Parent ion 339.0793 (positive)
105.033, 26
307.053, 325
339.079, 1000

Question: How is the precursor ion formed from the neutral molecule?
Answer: [M+H]+
Question: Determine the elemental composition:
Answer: C18H14N2O3S
Question: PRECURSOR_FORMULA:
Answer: C18H15N2O3S+
Question: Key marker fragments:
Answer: 105.033 = benzoyl
Question: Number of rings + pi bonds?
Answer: 13
Question: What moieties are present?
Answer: ketone; methoxy; carbamate; benzene ring; thiazole
Question: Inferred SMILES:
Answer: COC(=O)Nc1nc(-c2ccccc2)c(C(=O)c2ccccc2)s1
Question: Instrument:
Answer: Orbitrap ID-X
Question: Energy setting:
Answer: NCE 20%
